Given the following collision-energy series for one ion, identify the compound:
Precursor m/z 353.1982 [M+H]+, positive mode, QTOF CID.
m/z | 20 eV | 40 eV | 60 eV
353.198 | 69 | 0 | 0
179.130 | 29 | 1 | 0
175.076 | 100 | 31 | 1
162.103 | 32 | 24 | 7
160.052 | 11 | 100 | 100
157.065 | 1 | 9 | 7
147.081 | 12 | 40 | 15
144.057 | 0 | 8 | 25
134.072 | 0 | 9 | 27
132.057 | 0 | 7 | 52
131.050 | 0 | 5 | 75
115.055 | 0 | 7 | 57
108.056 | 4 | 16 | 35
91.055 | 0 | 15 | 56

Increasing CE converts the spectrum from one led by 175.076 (C11H11O2+) to one led by 160.052 (C8H6N3O+).
Write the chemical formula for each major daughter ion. 179.130 C9H15N4+, 175.076 C11H11O2+, 162.103 C9H12N3+, 160.052 C8H6N3O+, 147.081 C10H11O+, 144.057 C8H6N3+, 134.072 C7H8N3+, 132.057 C7H6N3+
Deduce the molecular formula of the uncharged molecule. C20H24N4O2
Structure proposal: COc1ccccc1C1CC1C(=O)NC1CCN(c2ncccn2)CC1
Identity: (1R,2R)-2-(2-methoxyphenyl)-N-[1-(pyrimidin-2-yl)piperidin-4-yl]cyclopropane-1-carboxamide
